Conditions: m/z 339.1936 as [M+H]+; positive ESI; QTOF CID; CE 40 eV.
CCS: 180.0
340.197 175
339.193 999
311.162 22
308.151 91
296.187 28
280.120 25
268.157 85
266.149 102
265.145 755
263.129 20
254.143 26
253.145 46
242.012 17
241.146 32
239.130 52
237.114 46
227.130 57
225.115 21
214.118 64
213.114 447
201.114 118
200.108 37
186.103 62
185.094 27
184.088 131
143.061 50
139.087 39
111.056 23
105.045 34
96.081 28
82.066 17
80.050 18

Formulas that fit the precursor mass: C18H22N6O (+2.4 ppm), C17H32ClFOS (+5.0 ppm), C13H22F4N6 (+6.3 ppm), C12H27ClN6O3 (+8.9 ppm); 35 CHNOPSFCl formulas within 10 ppm
Elemental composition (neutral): C18H22N6O
Top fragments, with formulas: 308.151 C17H18N5O+, 265.145 C16H17N4+, 213.114 C12H13N4+, 201.114 C11H13N4+, 184.088 C11H10N3+
Total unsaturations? 11
What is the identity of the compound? (3aR,7aS)-5-[5,6-dimethyl-2-(pyridin-4-yl)pyrimidin-4-yl]-1-methyl-octahydro-1H-imidazo[4,5-c]pyridin-2-one
What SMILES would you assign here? n1ccc(-c2nc(C)c(C)c(N3CCC4C(C3)NC(=O)N4C)n2)cc1
